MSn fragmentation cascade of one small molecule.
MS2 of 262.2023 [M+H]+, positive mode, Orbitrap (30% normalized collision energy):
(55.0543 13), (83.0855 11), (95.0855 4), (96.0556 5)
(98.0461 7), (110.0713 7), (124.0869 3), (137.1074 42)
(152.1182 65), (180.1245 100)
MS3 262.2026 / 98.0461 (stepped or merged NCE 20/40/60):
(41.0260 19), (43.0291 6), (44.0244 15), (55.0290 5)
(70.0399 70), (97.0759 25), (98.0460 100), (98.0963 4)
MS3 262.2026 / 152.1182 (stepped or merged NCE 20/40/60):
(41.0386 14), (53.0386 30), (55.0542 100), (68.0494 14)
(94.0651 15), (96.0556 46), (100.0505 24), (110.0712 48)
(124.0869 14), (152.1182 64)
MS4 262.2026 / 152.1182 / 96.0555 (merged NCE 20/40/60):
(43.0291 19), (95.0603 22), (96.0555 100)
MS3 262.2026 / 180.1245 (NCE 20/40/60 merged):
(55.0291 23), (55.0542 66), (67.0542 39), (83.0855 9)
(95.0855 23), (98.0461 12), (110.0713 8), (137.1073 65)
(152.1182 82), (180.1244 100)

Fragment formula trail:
C14H24N5+, minus C12H20 gives C2H4N5+
C14H24N5+, minus C6H10 gives C8H14N5+
{"formula": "C14H23N5", "smiles": "C1CCC(n2nnnc2N2CCC(C3CC3)C2)CC1"}
